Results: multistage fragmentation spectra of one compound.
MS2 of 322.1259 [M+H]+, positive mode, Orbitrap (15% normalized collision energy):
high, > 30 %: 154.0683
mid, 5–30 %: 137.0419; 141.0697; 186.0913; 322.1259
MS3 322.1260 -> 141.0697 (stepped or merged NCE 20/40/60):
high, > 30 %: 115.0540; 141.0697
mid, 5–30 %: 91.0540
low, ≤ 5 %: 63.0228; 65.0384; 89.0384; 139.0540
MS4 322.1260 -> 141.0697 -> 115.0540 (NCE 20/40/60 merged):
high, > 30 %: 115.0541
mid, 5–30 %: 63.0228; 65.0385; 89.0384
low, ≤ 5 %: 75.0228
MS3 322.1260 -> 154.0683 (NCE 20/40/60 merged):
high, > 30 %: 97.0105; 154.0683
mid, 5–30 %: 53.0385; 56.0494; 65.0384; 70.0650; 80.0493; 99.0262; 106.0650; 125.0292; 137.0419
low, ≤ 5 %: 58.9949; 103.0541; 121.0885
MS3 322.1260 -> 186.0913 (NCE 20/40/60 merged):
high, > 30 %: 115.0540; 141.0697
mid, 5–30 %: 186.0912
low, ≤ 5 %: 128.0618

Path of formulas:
C20H20NOS+ -(C9H11NOS)-> C11H9+ -(C2H2)-> C9H7+
C20H20NOS+ -(C12H8O)-> C8H12NS+
C20H20NOS+ -(C8H8S)-> C12H12NO+
- Anyone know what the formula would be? C20H19NOS
- Can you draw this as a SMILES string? O=C(Cc1cccc2ccccc12)NCC1(c2ccsc2)CC1
